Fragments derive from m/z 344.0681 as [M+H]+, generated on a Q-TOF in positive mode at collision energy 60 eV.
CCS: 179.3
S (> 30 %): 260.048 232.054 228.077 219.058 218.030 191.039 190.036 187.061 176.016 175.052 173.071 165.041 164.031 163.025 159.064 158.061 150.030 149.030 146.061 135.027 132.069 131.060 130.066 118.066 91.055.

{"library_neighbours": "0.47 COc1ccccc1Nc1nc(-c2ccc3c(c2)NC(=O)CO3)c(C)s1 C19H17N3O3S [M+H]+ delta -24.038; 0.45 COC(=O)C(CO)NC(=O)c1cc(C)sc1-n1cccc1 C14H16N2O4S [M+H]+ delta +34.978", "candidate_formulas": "C14H12F3N3O2S (+1.7 ppm), C14H18ClN3OS2 (+8.3 ppm), C17H9N7S (-9.3 ppm); 100 CHNOPSFCl formulas within 10 ppm", "formula": "C14H12F3N3O2S", "precursor_ion": "C14H13F3N3O2S+", "fragments": "260.048 C12H10N3O2S+; 232.054 C11H10N3OS+; 219.058 C11H11N2OS+", "name": "6-{5-methyl-2-[(2,2,2-trifluoroethyl)amino]-1,3-thiazol-4-yl}-3,4-dihydro-2H-1,4-benzoxazin-3-one", "smiles": "O=C1COc2ccc(-c3nc(NCC(F)(F)F)sc3C)cc2N1"}
